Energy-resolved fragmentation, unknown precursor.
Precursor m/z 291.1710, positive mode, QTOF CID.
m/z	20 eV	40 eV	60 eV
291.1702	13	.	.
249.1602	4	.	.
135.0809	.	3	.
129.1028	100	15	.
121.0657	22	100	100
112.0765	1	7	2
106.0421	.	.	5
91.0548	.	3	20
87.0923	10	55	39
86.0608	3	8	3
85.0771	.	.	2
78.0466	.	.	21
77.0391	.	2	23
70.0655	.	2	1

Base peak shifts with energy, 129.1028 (C6H13N2O+) first, then 121.0657 (C8H9O+) at the top of the ramp.
Adduct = [M+H]+
Formula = C16H22N2O3
Smiles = N1(C(C)=O)CCN(C(=O)CCc2ccc(OC)cc2)CC1
